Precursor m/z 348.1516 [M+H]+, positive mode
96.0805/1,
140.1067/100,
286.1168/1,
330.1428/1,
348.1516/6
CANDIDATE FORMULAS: C13H17N9O3 (-3.2 ppm), C11H16F3N9O (+3.8 ppm), C15H20F3N3O3 (-3.9 ppm), C11H26ClN3O7 (-4.6 ppm); 32 CHNOPSFCl formulas within 5 ppm
FORMULA: C15H20F3N3O3
RDBE: 6
SMILES: C1CCC(CCC(=O)O)CN1C(=O)Cc1cc(C(F)(F)F)nn1C
INSTRUMENT: Orbitrap ID-X
COLLISION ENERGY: 20% (normalized)
